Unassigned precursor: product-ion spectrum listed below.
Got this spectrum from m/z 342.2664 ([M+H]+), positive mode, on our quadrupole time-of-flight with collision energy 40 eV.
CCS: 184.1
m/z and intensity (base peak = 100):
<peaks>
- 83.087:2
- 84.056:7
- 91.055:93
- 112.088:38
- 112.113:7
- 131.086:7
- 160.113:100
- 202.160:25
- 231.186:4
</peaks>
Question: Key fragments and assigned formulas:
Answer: 202.160 C14H20N+; 160.113 C11H14N+; 112.113 C7H14N+; 112.088 C5H10N3+; 91.055 C7H7+
Question: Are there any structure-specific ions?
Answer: 91.055 = benzyl/tropylium
Question: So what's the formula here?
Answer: C20H31N5
Question: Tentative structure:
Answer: n1(CC)c(C)nnc1CNC1C(C)CN(Cc2ccccc2)CC1C
